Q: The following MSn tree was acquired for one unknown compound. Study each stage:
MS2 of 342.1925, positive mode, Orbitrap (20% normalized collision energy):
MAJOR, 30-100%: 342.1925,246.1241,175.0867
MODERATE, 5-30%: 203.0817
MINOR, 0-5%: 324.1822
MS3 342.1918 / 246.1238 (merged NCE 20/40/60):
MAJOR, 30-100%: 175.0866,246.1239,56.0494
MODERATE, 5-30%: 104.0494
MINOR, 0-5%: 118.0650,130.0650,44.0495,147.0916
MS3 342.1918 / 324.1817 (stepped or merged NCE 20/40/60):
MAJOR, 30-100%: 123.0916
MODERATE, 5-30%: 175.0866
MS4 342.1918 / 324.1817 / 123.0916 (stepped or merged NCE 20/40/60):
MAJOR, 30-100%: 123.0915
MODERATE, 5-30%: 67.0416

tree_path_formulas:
C18H24N5O2+, minus C5H8N2 gives C13H16N3O2+
C18H24N5O2+, minus H2O gives C18H22N5O+, minus C11H11N3O gives C7H11N2+
adduct	[M+H]+
formula	C18H23N5O2
smiles	Cc1cc(C)n(CCNC(=O)CN2CCN(c3ccccc3)C2=O)n1
